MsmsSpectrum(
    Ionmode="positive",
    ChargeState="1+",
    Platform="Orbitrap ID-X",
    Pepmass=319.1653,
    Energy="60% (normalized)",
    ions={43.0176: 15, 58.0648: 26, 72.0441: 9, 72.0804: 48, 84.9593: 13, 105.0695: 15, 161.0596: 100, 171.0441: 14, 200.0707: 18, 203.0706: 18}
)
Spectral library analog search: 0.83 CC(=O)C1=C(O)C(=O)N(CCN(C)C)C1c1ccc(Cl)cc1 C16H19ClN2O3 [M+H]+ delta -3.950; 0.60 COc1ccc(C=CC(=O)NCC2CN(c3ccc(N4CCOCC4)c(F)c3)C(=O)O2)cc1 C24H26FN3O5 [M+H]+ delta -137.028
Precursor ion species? [M+H]+
Possible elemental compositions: C17H22N2O4 (+0.2 ppm), C9H24ClFN6O3 (-0.7 ppm), C12H23ClN6O2 (+2.9 ppm), C15H27O5P (-5.0 ppm); 18 CHNOPSFCl formulas within 5 ppm
Which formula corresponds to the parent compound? C17H22N2O4
Formula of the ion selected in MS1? C17H23N2O4+
What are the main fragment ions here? 203.0706 C12H11O3+; 200.0707 C12H10NO2+; 161.0596 C10H9O2+; 72.0804 C4H10N+; 58.0648 C3H8N+
Substructure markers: 58.0648 = dimethyliminium
Functional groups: lactam; ketone; methoxy; tertiary amine; benzene ring
What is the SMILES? COc1ccccc1C1C(C(C)=O)=C(O)C(=O)N1CCN(C)C
